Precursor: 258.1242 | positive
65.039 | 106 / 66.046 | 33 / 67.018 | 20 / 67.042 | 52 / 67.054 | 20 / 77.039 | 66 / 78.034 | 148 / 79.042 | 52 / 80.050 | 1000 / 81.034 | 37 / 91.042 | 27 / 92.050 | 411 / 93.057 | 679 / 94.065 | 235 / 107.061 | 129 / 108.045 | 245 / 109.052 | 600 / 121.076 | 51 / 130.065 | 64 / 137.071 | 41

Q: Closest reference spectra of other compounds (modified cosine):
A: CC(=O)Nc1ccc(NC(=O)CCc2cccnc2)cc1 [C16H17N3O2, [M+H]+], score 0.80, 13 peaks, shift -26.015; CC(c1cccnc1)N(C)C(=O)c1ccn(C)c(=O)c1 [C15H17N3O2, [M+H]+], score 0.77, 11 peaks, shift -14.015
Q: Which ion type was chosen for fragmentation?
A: [M+H]+
Q: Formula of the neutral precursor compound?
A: C14H15N3O2
Q: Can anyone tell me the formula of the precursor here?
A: C14H16N3O2+
Q: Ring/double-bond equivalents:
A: 9
Q: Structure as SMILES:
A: CN(Cc1cccnc1)C(=O)c1ccn(C)c(=O)c1
Q: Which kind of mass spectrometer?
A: Bruker timsTOF Pro 2
Q: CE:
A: 60 eV
Q: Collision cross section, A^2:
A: 166.8
